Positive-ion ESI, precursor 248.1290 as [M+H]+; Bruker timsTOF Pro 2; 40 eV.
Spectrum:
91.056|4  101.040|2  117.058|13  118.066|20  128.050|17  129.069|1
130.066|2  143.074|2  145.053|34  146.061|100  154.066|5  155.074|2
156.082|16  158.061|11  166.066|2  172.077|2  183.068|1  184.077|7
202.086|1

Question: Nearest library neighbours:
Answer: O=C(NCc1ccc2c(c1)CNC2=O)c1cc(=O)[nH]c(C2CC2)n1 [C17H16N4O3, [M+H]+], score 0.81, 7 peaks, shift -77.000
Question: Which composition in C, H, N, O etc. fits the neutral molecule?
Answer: C14H17NO3
Question: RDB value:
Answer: 7
Question: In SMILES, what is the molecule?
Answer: CCOCC(O)COc1cccc2cccnc12
